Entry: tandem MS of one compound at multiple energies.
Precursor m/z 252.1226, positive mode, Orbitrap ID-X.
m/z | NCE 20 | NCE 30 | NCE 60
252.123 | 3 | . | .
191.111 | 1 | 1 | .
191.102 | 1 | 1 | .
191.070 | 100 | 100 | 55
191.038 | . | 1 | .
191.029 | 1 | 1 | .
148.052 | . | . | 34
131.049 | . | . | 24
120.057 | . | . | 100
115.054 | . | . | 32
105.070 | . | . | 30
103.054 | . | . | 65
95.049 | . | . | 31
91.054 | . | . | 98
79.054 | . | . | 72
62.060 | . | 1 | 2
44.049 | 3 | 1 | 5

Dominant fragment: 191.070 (C11H11O3+) at low energy, 120.057 (C8H8O+) at high energy.
1. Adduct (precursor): [M+H]+
2. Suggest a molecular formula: C13H17NO4
3. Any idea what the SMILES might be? C=CCc1cc(OC)c(O)c(C(=O)NCCO)c1
4. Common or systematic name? Alibendol
